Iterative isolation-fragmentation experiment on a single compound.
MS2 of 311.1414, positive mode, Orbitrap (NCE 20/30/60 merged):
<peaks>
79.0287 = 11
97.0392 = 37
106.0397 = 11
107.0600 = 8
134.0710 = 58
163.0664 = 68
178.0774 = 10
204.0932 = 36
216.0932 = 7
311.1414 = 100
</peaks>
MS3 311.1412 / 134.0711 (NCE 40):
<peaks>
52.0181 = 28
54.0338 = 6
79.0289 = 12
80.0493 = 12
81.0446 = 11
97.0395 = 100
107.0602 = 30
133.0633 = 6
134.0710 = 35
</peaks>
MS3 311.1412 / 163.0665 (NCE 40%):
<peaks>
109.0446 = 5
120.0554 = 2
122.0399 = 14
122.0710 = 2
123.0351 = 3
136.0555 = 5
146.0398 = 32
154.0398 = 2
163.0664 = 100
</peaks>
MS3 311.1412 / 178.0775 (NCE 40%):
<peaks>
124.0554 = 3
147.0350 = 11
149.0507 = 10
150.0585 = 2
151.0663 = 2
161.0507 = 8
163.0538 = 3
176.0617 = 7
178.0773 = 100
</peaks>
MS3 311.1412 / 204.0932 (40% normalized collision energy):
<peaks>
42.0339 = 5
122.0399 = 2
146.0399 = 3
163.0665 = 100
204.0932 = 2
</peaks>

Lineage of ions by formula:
C16H16FN6+, minus C9H8FN3 gives C7H8N3+
C16H16FN6+, minus C7H7N3 gives C9H9FN3+
C16H16FN6+, minus C5H5N3 gives C11H11FN3+
Precursor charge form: [M+H]+. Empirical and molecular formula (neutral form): C16H15FN6. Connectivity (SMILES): CN(c1ncnc2ccc(F)cc12)C1CN(c2cnccn2)C1.
